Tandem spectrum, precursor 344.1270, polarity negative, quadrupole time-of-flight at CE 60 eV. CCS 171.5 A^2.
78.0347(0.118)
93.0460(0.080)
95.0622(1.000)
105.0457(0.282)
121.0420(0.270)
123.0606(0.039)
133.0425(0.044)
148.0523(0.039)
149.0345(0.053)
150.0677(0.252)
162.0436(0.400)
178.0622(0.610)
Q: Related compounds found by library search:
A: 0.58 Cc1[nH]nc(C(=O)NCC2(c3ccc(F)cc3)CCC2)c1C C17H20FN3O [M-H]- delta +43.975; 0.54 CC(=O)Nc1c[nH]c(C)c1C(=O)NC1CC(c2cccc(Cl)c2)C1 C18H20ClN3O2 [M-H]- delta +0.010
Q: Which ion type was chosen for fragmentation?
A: [M-H]-
Q: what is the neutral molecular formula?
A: C17H19N3O5
Q: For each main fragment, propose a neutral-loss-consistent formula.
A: 178.0622 C8H8N3O2-, 162.0436 C8H6N2O2-, 150.0677 C7H8N3O-, 121.0420 C6H5N2O-, 105.0457 C6H5N2-, 95.0622 C5H7N2-, 93.0460 C5H5N2-, 78.0347 C5H4N-
Q: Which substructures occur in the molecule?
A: ester; amide; phenol; methoxy; benzene ring
Q: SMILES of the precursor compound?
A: COC(=O)c1[nH]c(C)cc1NC(=O)CNC(=O)Cc1ccc(O)cc1
Q: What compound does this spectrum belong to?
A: methyl 3-{2-[2-(4-hydroxyphenyl)acetamido]acetamido}-5-methyl-1H-pyrrole-2-carboxylate
